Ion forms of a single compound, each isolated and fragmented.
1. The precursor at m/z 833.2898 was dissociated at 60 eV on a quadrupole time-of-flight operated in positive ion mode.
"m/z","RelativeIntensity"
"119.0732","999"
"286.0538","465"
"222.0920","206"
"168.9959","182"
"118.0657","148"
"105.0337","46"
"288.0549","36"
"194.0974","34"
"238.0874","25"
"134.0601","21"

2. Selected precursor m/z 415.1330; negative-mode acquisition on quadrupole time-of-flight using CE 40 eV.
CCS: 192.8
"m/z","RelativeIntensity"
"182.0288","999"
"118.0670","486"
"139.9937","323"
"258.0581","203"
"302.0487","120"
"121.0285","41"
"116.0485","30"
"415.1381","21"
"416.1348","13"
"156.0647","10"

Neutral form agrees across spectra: 416.1413 from 833.2898 as [2M+H]+, 416.1403 from 415.1330 as [M-H]-.
Assigned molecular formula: C21H24N2O5S. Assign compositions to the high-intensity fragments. from the [2M+H]+ precursor, 286.0538 C15H12NO3S+; 168.9959 C7H5O3S+; 119.0732 C8H9N+; 118.0657 C8H8N+; 105.0337 C7H5O+. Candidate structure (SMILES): O(CC(=O)NCC(C)C)C(=O)c1cccc(S(=O)(=O)N2CCc3ccccc32)c1.
